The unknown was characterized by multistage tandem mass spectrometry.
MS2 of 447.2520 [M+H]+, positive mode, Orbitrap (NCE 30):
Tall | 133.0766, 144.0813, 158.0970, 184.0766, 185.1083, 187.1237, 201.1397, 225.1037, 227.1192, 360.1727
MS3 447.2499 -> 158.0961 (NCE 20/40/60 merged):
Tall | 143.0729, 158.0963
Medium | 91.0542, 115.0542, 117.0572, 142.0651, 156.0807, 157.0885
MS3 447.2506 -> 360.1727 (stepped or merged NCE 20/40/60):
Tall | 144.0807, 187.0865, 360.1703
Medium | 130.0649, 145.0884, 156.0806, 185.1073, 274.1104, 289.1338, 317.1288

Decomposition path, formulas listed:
C25H31N6O2+ -(C14H19N5O2)-> C11H12N+
Question: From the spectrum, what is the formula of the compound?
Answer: C25H30N6O2
Question: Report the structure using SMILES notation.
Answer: Cc1cc(C(=O)NC(C)C)ccc1NC(=O)c1nnn(-c2cccc3c2CCN(C)C3)c1C
